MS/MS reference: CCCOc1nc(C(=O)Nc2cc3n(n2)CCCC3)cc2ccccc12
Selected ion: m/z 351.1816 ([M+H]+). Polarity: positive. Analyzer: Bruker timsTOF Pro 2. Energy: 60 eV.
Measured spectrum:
(89.039 645); (116.050 21) "C8H6N+"; (117.034 147); (144.045 1000) "C9H6NO+"; (148.088 40) "C8H10N3+"; (162.056 32); (291.126 38) "C17H15N4O+"
CCS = 191.4
